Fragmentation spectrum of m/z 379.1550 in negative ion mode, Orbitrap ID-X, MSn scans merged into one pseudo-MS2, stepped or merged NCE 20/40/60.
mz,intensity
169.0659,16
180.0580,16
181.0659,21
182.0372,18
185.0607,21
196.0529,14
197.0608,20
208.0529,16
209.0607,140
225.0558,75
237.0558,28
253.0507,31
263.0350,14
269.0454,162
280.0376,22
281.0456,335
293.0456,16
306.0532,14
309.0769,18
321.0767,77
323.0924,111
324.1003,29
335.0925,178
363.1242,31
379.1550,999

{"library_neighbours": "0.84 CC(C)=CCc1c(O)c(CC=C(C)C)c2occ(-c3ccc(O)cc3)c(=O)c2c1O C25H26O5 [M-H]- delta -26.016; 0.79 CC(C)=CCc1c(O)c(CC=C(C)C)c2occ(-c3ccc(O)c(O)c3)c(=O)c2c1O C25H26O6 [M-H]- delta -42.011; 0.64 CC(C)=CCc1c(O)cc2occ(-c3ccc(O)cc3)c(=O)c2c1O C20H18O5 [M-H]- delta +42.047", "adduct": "[M-H]-", "neutral_mass": "380.1624", "formula": "C23H24O5", "neutral_losses": "C4H8 (butene) to 323.0924", "class": "Organoheterocyclic compounds > Benzopyrans", "name": "8-Desoxygartanin", "smiles": "Oc1c(CC=C(C)C)c(O)c2c(=O)c3cccc(O)c3oc2c1CC=C(C)C"}
